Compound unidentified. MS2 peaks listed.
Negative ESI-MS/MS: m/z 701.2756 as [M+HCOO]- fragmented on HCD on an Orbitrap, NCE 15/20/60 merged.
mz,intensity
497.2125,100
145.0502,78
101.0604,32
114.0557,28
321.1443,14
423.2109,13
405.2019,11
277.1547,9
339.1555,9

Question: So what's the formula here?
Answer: C30H44N2O14
Question: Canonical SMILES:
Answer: O=C(OCOC(=O)C1CCCN1C(=O)CCCCC(=O)N1CCCC1C(=O)OCOC(=O)OC1CCOCC1)OC1CCOCC1
Question: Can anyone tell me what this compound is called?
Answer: amyloid P-IN-1
